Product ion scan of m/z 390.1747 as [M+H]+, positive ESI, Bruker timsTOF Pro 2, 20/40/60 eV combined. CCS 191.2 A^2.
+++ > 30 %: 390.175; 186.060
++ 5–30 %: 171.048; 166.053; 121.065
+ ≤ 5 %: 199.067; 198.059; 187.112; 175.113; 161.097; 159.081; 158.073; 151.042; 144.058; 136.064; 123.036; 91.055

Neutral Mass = 389.1663
Precursor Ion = C19H22F2N5O2+
Fragments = 186.060 C6H6F2N5+, 171.048 C6H5F2N4+, 151.042 C6H4FN4+
Formula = C19H21F2N5O2
Rdbe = 11
Groups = methoxy, aniline nitrogen, benzene ring
Smiles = C1CC(CNc2ccc3nnc(C(F)F)n3n2)(c2ccc(OC)cc2)CCO1
Name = 3-(difluoromethyl)-N-{[4-(4-methoxyphenyl)oxan-4-yl]methyl}-[1,2,4]triazolo[4,3-b]pyridazin-6-amine
